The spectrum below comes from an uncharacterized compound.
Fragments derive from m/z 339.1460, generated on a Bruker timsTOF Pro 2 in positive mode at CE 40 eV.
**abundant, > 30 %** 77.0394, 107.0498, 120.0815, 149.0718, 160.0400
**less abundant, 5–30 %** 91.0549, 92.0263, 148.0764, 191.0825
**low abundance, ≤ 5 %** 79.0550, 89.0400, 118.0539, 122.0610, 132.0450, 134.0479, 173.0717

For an [M+H]+ ion, the uncharged species has mass 339.1460 - 1.0073 = 338.1387 Da.
10 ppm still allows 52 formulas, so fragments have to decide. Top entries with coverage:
C11H18N10OS +0.4 ppm, 100%
C15H19FN4O4 -0.9 ppm, 100%
C18H18N4O3 +2.5 ppm, 100%
Coverage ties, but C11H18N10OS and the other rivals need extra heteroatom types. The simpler C18H18N4O3 is right (+2.5 ppm; RDBE 12).
Major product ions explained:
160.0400 C9H6NO2+, loss of C9H13N3O
149.0718 C8H9N2O+, loss of C10H10N2O2
148.0764 C9H10NO+, loss of C9H9N3O2
134.0479 C7H6N2O+, loss of C11H13N2O2
132.0450 C8H6NO+, loss of C10H13N3O2
120.0815 C8H10N+, loss of C10H9N3O3
107.0498 C7H7O+, loss of C11H12N4O2
91.0549 C7H7+, loss of C11H12N4O3; benzyl/tropylium
77.0394 C6H5+, loss of C12H14N4O3; phenyl
Explained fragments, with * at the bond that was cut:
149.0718 *NCc1ccc(C(=O)N*)cc1
148.0764 *Cc1ccc(C(=O)NC)cc1
132.0450 *c1ccc(C(=O)NC)cc1
107.0498 *c1cccc(OC)c1
Spectrum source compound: CNC(=O)c1ccc(CNc2nc(-c3cccc(OC)c3)no2)cc1, C18H18N4O3.
